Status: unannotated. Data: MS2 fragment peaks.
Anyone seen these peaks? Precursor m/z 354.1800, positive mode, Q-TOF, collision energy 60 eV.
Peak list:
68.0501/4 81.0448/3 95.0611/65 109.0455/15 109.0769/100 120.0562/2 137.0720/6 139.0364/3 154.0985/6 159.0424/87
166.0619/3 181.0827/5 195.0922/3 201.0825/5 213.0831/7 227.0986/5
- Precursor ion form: [M+H]+
- Write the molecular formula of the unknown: C18H22F3N3O
- In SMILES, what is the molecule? CCCC(NC(=O)CCc1cncn1C)c1cccc(C(F)(F)F)c1
